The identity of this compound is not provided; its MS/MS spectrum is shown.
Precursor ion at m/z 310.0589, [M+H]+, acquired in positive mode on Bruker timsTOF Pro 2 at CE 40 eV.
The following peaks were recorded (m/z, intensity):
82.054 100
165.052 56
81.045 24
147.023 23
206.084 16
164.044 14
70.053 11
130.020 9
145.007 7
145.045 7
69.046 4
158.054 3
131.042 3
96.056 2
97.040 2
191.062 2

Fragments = 164.044 C5H5F3N3+; 147.023 C4H7N2O2S+; 82.054 C4H6N2+
Formula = C9H10F3N5O2S
Groups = sulfonamide, pyrazole, trifluoromethyl
Smiles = Cn1cc(S(=O)(=O)Nc2cn(C)nc2C(F)(F)F)cn1
Name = 1-methyl-N-[1-methyl-3-(trifluoromethyl)-1H-pyrazol-4-yl]-1H-pyrazole-4-sulfonamide
